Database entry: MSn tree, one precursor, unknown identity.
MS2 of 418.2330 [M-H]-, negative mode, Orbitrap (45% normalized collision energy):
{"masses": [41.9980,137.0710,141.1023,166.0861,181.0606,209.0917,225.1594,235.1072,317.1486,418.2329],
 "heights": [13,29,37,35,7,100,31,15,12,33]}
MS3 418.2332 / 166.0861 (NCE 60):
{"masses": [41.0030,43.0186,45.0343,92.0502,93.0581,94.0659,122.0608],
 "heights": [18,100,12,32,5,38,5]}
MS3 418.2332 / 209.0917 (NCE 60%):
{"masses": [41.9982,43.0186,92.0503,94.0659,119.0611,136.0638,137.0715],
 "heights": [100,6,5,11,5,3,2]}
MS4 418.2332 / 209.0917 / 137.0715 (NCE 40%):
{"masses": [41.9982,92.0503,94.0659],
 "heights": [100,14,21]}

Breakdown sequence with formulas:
C22H32N3O5-, minus C13H20N2O3 gives C9H12NO2-
C22H32N3O5-, minus C12H19NO2 gives C10H13N2O3-, minus C3H4O2 gives C7H9N2O-
{"formula": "C22H33N3O5", "smiles": "CCOC(=O)c1c(C)[nH]c(C(=O)N2CCC(CC(=O)NCC3CCCO3)CC2)c1C"}
